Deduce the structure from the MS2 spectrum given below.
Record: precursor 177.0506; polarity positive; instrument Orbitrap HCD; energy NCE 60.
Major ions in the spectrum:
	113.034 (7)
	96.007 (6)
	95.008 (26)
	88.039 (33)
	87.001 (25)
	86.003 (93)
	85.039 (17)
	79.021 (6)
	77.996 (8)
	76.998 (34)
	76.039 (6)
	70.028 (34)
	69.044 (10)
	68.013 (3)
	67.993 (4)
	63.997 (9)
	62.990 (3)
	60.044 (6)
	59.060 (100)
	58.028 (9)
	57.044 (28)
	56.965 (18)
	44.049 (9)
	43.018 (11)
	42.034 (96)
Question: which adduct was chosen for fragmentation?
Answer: [M+H]+
Question: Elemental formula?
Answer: C5H8N2O5
Question: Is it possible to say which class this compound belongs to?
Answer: Organic acids and derivatives > Carboxylic acids and derivatives > Amino acids, peptides, and analogues
Question: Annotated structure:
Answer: NC(CNC(=O)C(=O)O)C(=O)O
Question: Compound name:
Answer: Dencichin
Question: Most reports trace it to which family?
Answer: Fabaceae
